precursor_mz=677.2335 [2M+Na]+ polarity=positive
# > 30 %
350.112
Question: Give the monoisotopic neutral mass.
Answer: 327.1219
Question: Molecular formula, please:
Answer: C17H17N3O4
Question: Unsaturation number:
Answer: 11
Question: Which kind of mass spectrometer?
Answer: Bruker timsTOF Pro 2
Question: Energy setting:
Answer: stepped 20/40/60 eV
Question: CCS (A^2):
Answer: 246.5
